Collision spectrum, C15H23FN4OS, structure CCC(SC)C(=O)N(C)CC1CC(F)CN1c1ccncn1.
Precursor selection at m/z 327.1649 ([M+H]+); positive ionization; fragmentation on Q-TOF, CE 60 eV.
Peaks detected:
# > 30 %
89.042 [C4H9S+] / 160.087 [C9H10N3+] / 180.094 [C9H11FN3+]
# 5–30 %
79.030 / 80.037 [C4H4N2+] / 80.050 / 82.066 [C5H8N+] / 94.066 [C6H8N+] / 96.081 [C6H10N+] / 108.056 [C5H6N3+] / 120.056 [C6H6N3+] / 121.064 [C8H9O+] / 132.056 [C7H6N3+] / 133.076 [C8H9N2+] / 134.073 / 146.072 [C8H8N3+]
